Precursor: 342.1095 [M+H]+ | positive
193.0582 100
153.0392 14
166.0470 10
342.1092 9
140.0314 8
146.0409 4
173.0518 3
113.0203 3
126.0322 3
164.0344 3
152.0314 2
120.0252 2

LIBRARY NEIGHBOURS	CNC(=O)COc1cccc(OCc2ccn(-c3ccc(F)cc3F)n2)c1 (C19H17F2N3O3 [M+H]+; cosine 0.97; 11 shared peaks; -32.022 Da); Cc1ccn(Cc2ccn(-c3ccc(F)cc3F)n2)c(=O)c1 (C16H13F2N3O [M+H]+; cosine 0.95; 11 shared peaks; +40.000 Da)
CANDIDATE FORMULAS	C20H14F3NO (-1.5 ppm), C15H17F2N3O2S (+3.7 ppm), C14H17ClFN5O2 (-9.5 ppm); 75 CHNOPSFCl formulas within 10 ppm
FORMULA	C15H17F2N3O2S
FRAGMENTS	193.0582 C10H7F2N2+
SMILES	CC1CN(Cc2ccn(-c3ccc(F)cc3F)n2)CCS1(=O)=O
INSTRUMENT	Bruker timsTOF Pro 2
COLLISION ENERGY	20/40/60 eV combined
